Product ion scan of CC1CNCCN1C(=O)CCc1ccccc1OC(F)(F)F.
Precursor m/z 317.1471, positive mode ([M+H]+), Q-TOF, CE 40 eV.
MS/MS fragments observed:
High, above 30% of base peak at m/z 101.1081; 103.0549; 189.0529.
Mid, 5-30% at m/z 84.0817; 109.0453; 123.0610; 149.0404; 175.0371.
CCS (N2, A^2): 165.9
